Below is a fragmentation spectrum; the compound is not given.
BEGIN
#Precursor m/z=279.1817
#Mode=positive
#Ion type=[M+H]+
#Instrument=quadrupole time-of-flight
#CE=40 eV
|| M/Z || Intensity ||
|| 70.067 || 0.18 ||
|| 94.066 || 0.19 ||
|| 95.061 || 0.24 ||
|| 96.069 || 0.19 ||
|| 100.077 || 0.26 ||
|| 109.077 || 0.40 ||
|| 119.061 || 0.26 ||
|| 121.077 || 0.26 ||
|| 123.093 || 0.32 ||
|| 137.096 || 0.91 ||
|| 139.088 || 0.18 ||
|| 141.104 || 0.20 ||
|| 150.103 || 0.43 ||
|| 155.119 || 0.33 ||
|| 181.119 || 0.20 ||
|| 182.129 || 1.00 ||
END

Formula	C14H22N4O2
Smiles	C(=O)(CNC1CC1)N1CCOC(C)(c2cnn(C)c2)C1
Name	2-(cyclopropylamino)-1-[2-methyl-2-(1-methyl-1H-pyrazol-4-yl)morpholin-4-yl]ethan-1-one
